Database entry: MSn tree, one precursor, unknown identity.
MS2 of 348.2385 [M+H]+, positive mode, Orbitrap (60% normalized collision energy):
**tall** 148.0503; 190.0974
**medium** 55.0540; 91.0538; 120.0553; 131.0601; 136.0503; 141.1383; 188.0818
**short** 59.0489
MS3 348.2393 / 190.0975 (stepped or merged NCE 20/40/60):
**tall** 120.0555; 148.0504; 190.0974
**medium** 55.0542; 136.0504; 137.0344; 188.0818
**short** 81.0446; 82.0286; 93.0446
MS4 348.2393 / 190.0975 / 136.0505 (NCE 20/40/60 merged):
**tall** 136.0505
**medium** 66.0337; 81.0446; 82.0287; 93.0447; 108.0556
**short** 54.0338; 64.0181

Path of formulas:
C18H30N5O2+, minus C8H18N2O gives C10H12N3O+, minus C4H6 gives C6H6N3O+
{"formula": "C18H29N5O2", "smiles": "CC(C)(O)CN1CCN(C(=O)Nc2cccnc2N2CCCC2)CC1"}
